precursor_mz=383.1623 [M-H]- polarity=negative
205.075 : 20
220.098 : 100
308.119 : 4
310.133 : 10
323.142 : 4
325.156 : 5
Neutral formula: C21H24N2O5
Which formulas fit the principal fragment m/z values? 310.133 C18H18N2O3-, 220.098 C12H14NO3-, 205.075 C11H11NO3-
Ring/double-bond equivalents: 11
SMILES: COc1ccc(NC(=O)COc2ccc(C(=O)N3CCCC3)cc2OC)cc1
Instrument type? Orbitrap ID-X
Energy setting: 30% (normalized)
